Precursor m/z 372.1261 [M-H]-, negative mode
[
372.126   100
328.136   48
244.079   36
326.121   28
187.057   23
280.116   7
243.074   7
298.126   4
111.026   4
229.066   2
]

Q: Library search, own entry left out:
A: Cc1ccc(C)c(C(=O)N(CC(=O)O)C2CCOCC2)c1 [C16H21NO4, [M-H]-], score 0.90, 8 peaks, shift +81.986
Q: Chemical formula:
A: C20H20FNO5
Q: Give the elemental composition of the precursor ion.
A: C20H19FNO5-
Q: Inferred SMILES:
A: O=C(O)CN(C(=O)c1ccc(Oc2cccc(F)c2)cc1)C1CCOCC1
Q: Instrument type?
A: Bruker timsTOF Pro 2
Q: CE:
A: 20 eV
Q: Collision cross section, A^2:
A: 196.3
